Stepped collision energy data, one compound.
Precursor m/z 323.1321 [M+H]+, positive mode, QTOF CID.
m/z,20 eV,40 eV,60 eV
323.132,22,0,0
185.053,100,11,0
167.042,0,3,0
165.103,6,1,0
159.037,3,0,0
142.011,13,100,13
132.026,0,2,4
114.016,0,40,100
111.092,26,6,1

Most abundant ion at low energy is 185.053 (C8H7F2N2O+); at high energy it is 114.016 (C5H2F2N+).
Q: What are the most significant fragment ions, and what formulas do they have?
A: 185.053 C8H7F2N2O+; 142.011 C6H2F2NO+; 114.016 C5H2F2N+; 111.092 C6H11N2+
Q: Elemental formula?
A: C15H16F2N4O2
Q: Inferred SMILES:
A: CC(NC(=O)c1ncc(F)cc1F)c1nc(C2CCCC2)no1
